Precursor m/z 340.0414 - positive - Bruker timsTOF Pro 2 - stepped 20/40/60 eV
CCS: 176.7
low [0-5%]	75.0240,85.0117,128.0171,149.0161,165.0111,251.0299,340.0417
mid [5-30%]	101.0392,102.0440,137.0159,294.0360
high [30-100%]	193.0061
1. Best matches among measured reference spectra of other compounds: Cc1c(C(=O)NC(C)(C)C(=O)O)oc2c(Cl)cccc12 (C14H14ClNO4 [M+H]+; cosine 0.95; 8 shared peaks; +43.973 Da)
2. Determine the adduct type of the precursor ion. [M+H]+
3. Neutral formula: C15H14ClNO4S
4. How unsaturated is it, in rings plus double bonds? 9
5. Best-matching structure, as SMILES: Cc1c(C(=O)NC2(C(=O)O)CCSC2)oc2ccc(Cl)cc12
